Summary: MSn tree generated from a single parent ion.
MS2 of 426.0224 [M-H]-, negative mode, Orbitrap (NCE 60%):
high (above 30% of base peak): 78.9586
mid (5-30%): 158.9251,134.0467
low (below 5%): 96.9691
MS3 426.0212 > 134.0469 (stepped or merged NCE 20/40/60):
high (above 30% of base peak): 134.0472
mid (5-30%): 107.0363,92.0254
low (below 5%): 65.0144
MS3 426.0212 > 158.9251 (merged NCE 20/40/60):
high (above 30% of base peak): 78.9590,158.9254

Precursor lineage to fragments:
C10H14N5O10P2- -(C5H10O10P2)-> C5H4N5-
C10H14N5O10P2- -(C10H13N5O4)-> HO6P2-
{"formula": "C10H15N5O10P2", "class": "Purine ribonucleotides", "smiles": "n1(C2OC(COP(=O)(O)OP(=O)(O)O)C(O)C2O)cnc2c(N)ncnc21", "name": "Adenosine 5'-diphosphate", "reported_from": "Arabidopsis thaliana, Homo sapiens, among others"}
